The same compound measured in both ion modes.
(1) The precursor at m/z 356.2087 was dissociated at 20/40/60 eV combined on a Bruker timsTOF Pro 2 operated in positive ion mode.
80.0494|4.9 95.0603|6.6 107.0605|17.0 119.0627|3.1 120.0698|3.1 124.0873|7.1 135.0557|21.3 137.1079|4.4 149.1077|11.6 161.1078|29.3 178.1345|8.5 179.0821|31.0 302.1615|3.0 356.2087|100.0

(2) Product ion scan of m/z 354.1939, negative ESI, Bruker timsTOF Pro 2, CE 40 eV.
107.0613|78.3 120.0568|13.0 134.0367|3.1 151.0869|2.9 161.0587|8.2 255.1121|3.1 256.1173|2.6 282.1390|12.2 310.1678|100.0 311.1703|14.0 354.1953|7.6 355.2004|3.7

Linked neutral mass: 355.2014 from 356.2087 as [M+H]+; 355.2012 from 354.1939 as [M-H]-
formula	C19H25N5O2
fragments	from the [M-H]- precursor, 310.1678 C17H20N5O-, 134.0367 C6H4N3O-, 120.0568 C6H6N3-, 107.0613 C6H7N2-
smiles	CC1Cc2c(C(=O)N3CCc4c(ncn4C4CCC4)C3)n[nH]c2C(C)O1
